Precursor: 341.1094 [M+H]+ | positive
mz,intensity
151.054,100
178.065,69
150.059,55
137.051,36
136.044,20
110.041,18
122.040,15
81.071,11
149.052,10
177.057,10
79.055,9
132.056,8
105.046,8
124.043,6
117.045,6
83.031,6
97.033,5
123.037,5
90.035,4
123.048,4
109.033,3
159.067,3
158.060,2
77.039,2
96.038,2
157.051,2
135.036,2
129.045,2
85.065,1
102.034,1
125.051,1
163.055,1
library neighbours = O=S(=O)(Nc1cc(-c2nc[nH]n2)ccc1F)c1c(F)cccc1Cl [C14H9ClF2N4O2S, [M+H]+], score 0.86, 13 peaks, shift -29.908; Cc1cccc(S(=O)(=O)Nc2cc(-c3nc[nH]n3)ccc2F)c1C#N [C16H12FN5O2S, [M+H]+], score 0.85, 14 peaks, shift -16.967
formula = C14H17FN4O3S
groups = aniline nitrogen; sulfonamide; benzene ring; aryl fluoride
smiles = O=S(=O)(CC1CCCCO1)Nc1ccc(F)c(-c2nc[nH]n2)c1
instrument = Bruker timsTOF Pro 2
collision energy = 60 eV
